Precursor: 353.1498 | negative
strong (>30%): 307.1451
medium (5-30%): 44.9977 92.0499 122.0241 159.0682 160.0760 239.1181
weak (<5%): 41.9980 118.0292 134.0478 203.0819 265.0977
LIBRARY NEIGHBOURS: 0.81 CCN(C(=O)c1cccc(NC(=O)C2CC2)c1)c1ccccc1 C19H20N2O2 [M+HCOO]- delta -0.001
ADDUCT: [M+HCOO]-
NEUTRAL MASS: 308.1525
CANDIDATE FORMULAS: C16H24ClF3 (-0.9 ppm), C14H20F4N2O (+1.4 ppm), C19H20N2O2 (-2.9 ppm), C12H25FN4S2 (+3.7 ppm), C11H22ClFN6O (-3.8 ppm); 13 CHNOPSFCl formulas within 5 ppm
FORMULA: C19H20N2O2
SMILES: CC(NC(=O)c1ccc(NC(=O)C2CC2)cc1)c1ccccc1
INSTRUMENT: Orbitrap ID-X
COLLISION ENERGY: NCE 15/20/60 merged
